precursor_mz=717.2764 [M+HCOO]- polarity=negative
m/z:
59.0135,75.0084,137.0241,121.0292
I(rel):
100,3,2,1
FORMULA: C35H44O13
FRAGMENTS: 75.0084 C2H3O3-, 59.0135 C2H3O2-
DIAGNOSTIC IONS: 59.0135 = acetate or sugar cross-ring ion
CLASS: Prenol lipids / Diterpenoids
NP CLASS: Terpenoids / Diterpenoids
SMILES: C(=O)(CO)OC1C2C(OC(=O)c3ccccc3)C(C)CC2(O)C(OC(C)=O)C2(C)C3CC(C)(C)C(=O)C3CC1(OC(C)=O)C2OC(C)=O
INSTRUMENT: Orbitrap ID-X
COLLISION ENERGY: NCE 60
